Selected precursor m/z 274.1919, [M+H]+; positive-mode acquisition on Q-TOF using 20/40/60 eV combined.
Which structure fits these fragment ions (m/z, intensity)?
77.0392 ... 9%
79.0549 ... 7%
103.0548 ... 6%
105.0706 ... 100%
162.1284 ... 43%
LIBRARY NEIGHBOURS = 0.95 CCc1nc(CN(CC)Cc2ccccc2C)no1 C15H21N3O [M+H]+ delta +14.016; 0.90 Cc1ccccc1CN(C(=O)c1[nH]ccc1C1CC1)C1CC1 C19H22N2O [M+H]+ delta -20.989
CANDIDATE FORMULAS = C16H23N3O (+1.9 ppm), C13H24FN3O2 (-2.3 ppm), C11H23F4N3 (+6.6 ppm); 6 CHNOPSFCl formulas within 10 ppm
FORMULA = C16H23N3O
SMILES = CCN(Cc1nnc(C(C)C)o1)Cc1ccccc1C
NAME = ethyl[(2-methylphenyl)methyl]{[5-(propan-2-yl)-1,3,4-oxadiazol-2-yl]methyl}amine
